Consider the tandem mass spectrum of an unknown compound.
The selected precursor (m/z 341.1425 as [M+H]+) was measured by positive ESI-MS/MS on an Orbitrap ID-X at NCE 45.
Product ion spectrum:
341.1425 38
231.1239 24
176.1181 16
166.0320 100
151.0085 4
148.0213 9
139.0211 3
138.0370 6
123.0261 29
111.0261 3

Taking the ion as [M+H]+, the neutral mass is 341.1425 - 1.0073 = 340.1352 Da.
A 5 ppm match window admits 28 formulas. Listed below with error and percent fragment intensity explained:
C10H16N10O4 -1.1 ppm, 65%
C18H20N4OS -1.6 ppm, 100%
C10H22ClFN8S -2.5 ppm, 87%
C11H17FN10S +2.9 ppm, 33%
Final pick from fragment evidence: C18H20N4OS, at -1.6 ppm, RDBE 11.
My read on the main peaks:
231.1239 C12H15N4O+, loss of C6H6S
176.1181 C10H14N3+, loss of C8H7NOS
166.0320 C8H8NOS+, loss of C10H13N3
148.0213 C8H6NS+, loss of C10H15N3O
123.0261 C7H7S+, loss of C11H14N4O
With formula C18H20N4OS, the structure that explains the spectrum is s1ccc2c1CCN(C(=O)c1ccc3nc(C(C)(C)C)cn3n1)C2.
